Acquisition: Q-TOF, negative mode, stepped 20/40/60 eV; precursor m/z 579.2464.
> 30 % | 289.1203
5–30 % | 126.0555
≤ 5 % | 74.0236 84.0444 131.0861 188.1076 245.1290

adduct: [2M-H]-
formula: C15H18N2O4
fragments: 289.1203 C15H17N2O4-, 188.1076 C12H14NO-, 126.0555 C6H8NO2-
smiles: c1ccccc1C1C(C(=O)NCC(=O)O)CCC(=O)N1C
